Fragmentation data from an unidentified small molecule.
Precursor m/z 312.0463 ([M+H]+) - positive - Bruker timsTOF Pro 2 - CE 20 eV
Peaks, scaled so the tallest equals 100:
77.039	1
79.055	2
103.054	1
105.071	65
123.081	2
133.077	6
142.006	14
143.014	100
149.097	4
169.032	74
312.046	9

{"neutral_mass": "311.0383", "precursor_ion": "C14H15ClNO3S+", "fragments": "169.032 C8H9O2S+, 142.006 C6H5ClNO+, 105.071 C8H9+", "formula": "C14H14ClNO3S", "rdbe": "8", "groups": "phenol, aniline nitrogen, sulfonamide, benzene ring, aryl chloride", "smiles": "Cc1ccc(S(=O)(=O)Nc2c(O)cccc2Cl)cc1C"}
